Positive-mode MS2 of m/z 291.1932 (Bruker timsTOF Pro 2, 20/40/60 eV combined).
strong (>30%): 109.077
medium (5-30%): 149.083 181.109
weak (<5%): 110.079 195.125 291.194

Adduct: [M+H]+
Formula: C14H22N6O
Fragments: 195.125 C9H15N4O+, 181.109 C8H13N4O+, 149.083 C7H9N4+, 109.077 C6H9N2+
Groups: methoxy, tertiary amine, pyrrolidine, pyrazole
Smiles: COC1CC(c2nc(C)n[nH]2)N(Cc2cnn(C)c2C)C1
